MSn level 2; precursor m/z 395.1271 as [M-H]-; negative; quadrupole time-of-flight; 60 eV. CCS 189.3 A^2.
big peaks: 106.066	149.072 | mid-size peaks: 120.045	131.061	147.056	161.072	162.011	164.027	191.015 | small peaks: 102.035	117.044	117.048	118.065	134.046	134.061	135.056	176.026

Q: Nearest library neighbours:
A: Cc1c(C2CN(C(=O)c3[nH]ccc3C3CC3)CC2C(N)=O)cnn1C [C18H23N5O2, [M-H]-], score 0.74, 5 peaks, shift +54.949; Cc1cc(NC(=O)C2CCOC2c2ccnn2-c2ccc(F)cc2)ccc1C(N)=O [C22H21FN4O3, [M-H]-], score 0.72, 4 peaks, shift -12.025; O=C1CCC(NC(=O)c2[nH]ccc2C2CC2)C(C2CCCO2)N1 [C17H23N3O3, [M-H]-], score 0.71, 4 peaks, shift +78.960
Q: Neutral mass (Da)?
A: 396.1353
Q: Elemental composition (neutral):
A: C21H21ClN4O2
Q: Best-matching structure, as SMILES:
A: NC(=O)c1ccc(N2CCN(C(=O)Cc3c[nH]c4ccc(Cl)cc34)CC2)cc1
